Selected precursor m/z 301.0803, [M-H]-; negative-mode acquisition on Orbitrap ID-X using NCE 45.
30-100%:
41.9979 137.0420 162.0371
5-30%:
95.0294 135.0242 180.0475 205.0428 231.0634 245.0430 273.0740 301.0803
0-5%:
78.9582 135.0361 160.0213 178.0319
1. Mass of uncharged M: 302.0889
2. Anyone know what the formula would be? C16H15FN2OS
3. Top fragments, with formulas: 205.0428 C10H9N2OS-; 180.0475 C9H10NOS-; 178.0319 C9H8NOS-; 137.0420 C8H9S-; 95.0294 C6H4F-; 41.9979 CNO-
4. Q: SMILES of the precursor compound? O=C(NN=Cc1cccc(F)c1)c1csc2c1CCCC2
